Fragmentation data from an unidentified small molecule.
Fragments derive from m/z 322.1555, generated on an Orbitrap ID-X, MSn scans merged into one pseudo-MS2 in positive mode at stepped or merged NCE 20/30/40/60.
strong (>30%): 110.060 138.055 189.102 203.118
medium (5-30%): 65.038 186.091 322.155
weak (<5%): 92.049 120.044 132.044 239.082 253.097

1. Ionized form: [M+H]+
2. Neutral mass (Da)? 321.1477
3. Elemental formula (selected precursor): C19H20N3O2+
4. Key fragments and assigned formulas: 203.118 C12H15N2O+; 189.102 C11H13N2O+; 110.060 C6H8NO+
5. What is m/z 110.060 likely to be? C6H8NO+
6. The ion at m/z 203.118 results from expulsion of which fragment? C7H5NO
7. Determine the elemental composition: C19H19N3O2
8. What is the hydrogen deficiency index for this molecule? 12
9. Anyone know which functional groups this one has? amide; benzene ring; pyridine; piperidine
10. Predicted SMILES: Cc1ccc(C(=O)N2CCCCC2c2nc3ccccc3o2)nc1
